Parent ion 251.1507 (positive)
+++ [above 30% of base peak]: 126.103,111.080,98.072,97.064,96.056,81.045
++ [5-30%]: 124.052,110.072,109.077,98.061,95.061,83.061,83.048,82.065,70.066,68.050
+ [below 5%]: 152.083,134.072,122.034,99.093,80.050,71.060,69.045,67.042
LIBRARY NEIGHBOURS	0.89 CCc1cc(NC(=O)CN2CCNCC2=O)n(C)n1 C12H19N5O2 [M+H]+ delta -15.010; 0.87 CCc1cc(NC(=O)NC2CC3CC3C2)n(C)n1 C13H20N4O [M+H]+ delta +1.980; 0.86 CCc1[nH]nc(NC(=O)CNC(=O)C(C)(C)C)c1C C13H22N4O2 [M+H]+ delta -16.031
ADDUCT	[M+H]+
FORMULA	C12H18N4O2
GROUPS	amide; lactam; pyrazole
NAME	(2R)-N-(3-ethyl-1-methyl-1H-pyrazol-5-yl)-6-oxopiperidine-2-carboxamide
SMILES	CCc1cc(NC(=O)C2CCCC(=O)N2)n(C)n1
INSTRUMENT	Bruker timsTOF Pro 2
COLLISION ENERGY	60 eV
CCS	161.2
